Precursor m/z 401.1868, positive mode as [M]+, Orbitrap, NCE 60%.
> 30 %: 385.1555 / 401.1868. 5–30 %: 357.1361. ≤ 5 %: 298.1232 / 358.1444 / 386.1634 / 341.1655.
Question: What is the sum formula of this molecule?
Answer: C25H25N2O3+
Question: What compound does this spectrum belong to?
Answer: TMRM
Question: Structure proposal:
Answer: COC(=O)c1ccccc1-c1c2ccc(=[N+](C)C)cc-2oc2cc(N(C)C)ccc12
